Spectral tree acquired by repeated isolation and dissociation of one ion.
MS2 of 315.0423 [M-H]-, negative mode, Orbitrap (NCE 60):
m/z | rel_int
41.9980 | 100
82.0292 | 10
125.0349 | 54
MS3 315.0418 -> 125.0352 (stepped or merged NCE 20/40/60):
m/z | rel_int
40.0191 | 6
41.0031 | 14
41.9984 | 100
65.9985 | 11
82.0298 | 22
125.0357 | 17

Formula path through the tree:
C13H10F3N2O2S- -(C8H5F3S)-> C5H5N2O2-
Which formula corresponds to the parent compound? C13H11F3N2O2S
Structural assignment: O=c1cc(CSCc2cccc(C(F)(F)F)c2)[nH]c(=O)[nH]1
Structure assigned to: 6-({[3-(trifluoromethyl)benzyl]sulfanyl}methyl)-2,4(1H,3H)-pyrimidinedione
